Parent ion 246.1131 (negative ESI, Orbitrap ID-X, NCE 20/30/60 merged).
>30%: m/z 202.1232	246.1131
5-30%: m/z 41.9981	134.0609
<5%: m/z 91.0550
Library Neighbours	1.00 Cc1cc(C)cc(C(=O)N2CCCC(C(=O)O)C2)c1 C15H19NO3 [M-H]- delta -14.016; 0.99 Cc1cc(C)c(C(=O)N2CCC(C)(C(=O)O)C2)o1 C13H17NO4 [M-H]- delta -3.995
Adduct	[M-H]-
Formula	C14H17NO3
Fragments	202.1232 C13H16NO-, 134.0609 C8H8NO-, 91.0550 C7H7-, 41.9981 CNO-
Smiles	Cc1ccc(C(=O)N2CCCC(C(=O)O)C2)cc1
